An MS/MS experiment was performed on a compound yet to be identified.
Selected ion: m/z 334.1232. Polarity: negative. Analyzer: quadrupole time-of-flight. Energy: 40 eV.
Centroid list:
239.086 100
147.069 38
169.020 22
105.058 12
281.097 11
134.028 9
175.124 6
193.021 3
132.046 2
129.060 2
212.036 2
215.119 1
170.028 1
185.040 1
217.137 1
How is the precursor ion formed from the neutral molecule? [M-H]-. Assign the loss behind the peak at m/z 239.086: C5H5NO. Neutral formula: C16H21N3O3S. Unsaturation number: 8. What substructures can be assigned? amide; nitrile; sulfonamide; benzene ring. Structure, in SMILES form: CC(=O)Nc1cc(S(=O)(=O)N(CCC#N)CC2CC2)ccc1C.
